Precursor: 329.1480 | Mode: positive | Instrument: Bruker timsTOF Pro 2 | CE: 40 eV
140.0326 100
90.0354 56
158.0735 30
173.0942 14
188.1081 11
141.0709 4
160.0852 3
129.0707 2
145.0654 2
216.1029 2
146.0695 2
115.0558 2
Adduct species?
[M+H]+
If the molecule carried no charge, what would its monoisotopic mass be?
328.1399
Candidate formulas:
C13H20F4N2O3 (-0.9 ppm), C16H19F3N2O2 (+2.6 ppm), C11H22F2N4O3S (+8.1 ppm), C15H21FN2O5 (-8.3 ppm), C11H17F5N6 (-8.4 ppm); 50 CHNOPSFCl formulas within 10 ppm
Molecular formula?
C16H19F3N2O2
Which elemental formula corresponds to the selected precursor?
C16H20F3N2O2+
Major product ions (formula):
173.0942 C12H13O+; 140.0326 C4H5F3NO+
Resolved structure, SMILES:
COc1ccc2c(c1)C1(CC1)CN(C(=O)N(C)CC(F)(F)F)C2
